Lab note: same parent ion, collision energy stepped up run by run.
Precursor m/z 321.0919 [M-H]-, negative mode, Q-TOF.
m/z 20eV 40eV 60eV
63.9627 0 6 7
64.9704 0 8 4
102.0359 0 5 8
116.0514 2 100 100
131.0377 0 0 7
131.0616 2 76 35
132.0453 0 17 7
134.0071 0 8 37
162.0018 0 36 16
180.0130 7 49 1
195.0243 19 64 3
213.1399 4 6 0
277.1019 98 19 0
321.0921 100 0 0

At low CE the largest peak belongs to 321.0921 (C15H17N2O4S-); by high CE, 116.0514 (C8H6N-) is largest.
- Main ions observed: 277.1019 C14H17N2O2S-, 195.0243 C8H7N2O2S-, 180.0130 C8H6NO2S-, 162.0018 C8H4NOS-, 134.0071 C7H4NS-, 116.0514 C8H6N-
- Give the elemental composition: C15H18N2O4S
- Proposed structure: Cc1ccc(C#N)cc1S(=O)(=O)N1CCCC1CCC(=O)O
